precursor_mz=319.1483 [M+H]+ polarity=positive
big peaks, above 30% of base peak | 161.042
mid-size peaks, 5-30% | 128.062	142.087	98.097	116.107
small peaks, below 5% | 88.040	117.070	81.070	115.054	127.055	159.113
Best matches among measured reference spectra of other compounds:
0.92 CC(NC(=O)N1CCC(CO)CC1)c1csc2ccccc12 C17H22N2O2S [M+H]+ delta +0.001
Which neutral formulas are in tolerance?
C12H17F3N6O (-1.8 ppm), C17H22N2O2S (+2.6 ppm), C11H24F2N2O4S (-4.6 ppm); 46 CHNOPSFCl formulas within 10 ppm
Molecular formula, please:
C17H22N2O2S
Major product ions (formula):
161.042 C10H9S+; 142.087 C7H12NO2+; 98.097 C6H12N+
What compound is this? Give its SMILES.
CC(NC(=O)N1CCCC(CO)C1)c1csc2ccccc12
Compound:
N-[1-(1-benzothiophen-3-yl)ethyl]-3-(hydroxymethyl)piperidine-1-carboxamide
Instrument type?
Bruker timsTOF Pro 2
Which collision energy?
40 eV
Collision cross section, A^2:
170.6
